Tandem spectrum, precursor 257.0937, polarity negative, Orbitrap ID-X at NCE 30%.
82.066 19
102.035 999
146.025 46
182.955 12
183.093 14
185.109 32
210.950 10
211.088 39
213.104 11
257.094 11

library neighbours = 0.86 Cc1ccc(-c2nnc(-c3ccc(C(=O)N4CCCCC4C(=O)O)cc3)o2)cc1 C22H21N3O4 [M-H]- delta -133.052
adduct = [M-H]-
candidate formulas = C7H14N8OS (-0.6 ppm), C14H14N2O3 (+2.1 ppm), C11H15FN2O4 (-2.4 ppm), C11H21ClF2S (-4.2 ppm), C11H18ClF3O (+4.5 ppm); 11 CHNOPSFCl formulas within 5 ppm
formula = C14H14N2O3
fragments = 211.088 C13H11N2O-, 146.025 C8H4NO2-, 102.035 C7H4N-
neutral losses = CH2O2 (formic acid (or H2O + CO)) to 211.088
smiles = C1CCCN(C(=O)c2ccc(C#N)cc2)C1C(=O)O
